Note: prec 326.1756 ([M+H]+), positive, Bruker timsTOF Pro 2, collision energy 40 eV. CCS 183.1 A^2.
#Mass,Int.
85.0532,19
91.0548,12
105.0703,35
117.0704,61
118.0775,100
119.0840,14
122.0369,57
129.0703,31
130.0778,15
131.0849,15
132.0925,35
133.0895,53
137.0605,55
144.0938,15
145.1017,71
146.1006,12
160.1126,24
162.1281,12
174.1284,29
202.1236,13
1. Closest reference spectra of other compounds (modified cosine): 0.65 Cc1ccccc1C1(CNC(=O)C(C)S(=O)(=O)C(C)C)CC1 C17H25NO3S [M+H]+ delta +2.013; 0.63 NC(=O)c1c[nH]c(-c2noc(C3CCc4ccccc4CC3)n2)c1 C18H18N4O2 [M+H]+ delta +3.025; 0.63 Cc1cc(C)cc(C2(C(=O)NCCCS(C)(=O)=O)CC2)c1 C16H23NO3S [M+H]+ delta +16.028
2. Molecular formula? C20H23NO3
3. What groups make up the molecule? amide, methoxy, benzene ring, pyrrolidine
4. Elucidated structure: COc1ccccc1OCC(=O)N1CCC(c2cccc(C)c2)C1
